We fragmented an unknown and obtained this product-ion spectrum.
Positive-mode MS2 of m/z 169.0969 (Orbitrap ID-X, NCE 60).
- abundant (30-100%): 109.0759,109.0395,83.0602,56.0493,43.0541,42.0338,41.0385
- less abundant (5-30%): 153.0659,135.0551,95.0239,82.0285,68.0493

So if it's [M+H]+, the molecule itself is 169.0969 - 1.0073 = 168.0896 Da.
We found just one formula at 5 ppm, C8H12N2O2, with -1.5 ppm error and RDBE 4.
Explaining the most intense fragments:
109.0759 C6H9N2+, loss of C2H4O2
109.0395 C5H5N2O+, loss of C3H8O
83.0602 C4H7N2+, loss of C4H6O2
43.0541 C3H7+, loss of C5H6N2O2
41.0385 C3H5+, loss of C5H8N2O2
Rough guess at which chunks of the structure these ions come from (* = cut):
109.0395 *C(=O)c1cn(C)nc1*
83.0602 *c1cn(C)nc1*
In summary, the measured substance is CC(C)c1nn(C)cc1C(=O)O, of composition C8H12N2O2.
